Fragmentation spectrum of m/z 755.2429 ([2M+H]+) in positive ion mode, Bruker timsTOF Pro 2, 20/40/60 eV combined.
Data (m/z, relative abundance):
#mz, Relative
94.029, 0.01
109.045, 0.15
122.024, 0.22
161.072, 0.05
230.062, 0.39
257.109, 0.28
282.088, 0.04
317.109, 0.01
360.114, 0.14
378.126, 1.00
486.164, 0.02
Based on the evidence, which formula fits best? C21H16FN3O3
Key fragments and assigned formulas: 360.114 C21H15FN3O2+, 230.062 C13H9FNO2+
What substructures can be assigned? amide, lactam, benzene ring, pyridine, aryl fluoride
Which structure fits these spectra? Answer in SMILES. O=C(Nc1ccc2c(c1)C(=O)NC2)c1cccnc1OCc1ccccc1F
Compound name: 2-[(2-fluorophenyl)methoxy]-N-(3-oxo-2,3-dihydro-1H-isoindol-5-yl)pyridine-3-carboxamide
